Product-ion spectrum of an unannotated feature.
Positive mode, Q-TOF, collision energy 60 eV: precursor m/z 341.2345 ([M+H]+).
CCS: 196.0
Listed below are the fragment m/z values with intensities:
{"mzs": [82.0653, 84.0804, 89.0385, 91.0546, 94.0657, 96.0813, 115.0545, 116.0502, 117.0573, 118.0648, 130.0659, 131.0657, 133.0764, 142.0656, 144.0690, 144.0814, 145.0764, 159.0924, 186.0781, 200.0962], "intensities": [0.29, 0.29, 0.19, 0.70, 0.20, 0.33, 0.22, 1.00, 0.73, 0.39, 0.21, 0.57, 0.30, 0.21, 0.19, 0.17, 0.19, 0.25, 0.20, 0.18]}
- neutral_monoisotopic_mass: 340.2263
- Which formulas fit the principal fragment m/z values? 133.0764 C8H9N2+; 118.0648 C8H8N+; 117.0573 C8H7N+; 116.0502 C8H6N+; 96.0813 C6H10N+; 91.0546 C7H7+; 84.0804 C5H10N+; 82.0653 C5H8N+
- What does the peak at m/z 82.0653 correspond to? C5H8N+
- Anything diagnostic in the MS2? 91.0546 = benzyl/tropylium; 84.0804 = tetrahydropyridinium (piperidine type)
- Identify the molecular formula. C20H28N4O
- Connectivity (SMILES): CC1NCCCC1c1nc(-c2cccc(CN3CCCCC3)c2)no1
